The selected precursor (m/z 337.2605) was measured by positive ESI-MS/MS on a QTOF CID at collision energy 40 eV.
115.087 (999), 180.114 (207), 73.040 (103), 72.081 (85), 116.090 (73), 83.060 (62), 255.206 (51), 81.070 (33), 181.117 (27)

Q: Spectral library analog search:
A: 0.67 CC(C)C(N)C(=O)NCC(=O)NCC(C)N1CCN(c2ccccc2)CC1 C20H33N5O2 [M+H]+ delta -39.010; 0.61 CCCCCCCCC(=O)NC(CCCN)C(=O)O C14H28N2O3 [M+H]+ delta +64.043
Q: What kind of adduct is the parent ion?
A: [M+H]+
Q: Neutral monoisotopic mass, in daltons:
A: 336.2525
Q: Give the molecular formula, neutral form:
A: C18H32N4O2
Q: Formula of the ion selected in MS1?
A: C18H33N4O2+
Q: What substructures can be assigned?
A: alcohol; urea; imidazole
Q: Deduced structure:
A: Cc1nccn1CC(C)CNC(=O)NC(C)(CO)C1CCCCC1
